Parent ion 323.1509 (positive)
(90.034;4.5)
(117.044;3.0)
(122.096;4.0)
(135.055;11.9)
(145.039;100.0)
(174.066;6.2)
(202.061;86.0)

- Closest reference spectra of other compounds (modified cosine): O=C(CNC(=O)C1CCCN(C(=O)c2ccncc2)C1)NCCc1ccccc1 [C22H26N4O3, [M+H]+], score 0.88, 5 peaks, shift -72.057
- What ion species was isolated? [M+H]+
- Molecular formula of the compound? C18H18N4O2
- Fragment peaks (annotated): 202.061 C10H8N3O2+; 174.066 C9H8N3O+; 145.039 C8H5N2O+; 122.096 C8H12N+
- Report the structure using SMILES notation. Cc1cccc(C)c1NC(=O)CNC(=O)c1ccc2[nH]ncc2c1
- Instrument: Orbitrap ID-X
- Which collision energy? merged NCE 15/20/60
